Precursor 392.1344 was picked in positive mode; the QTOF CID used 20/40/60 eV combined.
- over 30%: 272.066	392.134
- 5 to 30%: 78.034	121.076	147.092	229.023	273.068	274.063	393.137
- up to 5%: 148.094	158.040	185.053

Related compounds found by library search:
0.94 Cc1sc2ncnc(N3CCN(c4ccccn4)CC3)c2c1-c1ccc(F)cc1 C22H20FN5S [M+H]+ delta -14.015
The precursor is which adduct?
[M+H]+
Give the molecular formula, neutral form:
C21H18FN5S
What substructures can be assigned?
benzene ring; pyridine; piperazine; thiophene; pyrimidine; aryl fluoride
SMILES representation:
Fc1ccc(-c2csc3ncnc(N4CCN(c5ccccn5)CC4)c23)cc1
So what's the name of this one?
1-[5-(4-fluorophenyl)thieno[2,3-d]pyrimidin-4-yl]-4-(pyridin-2-yl)piperazine
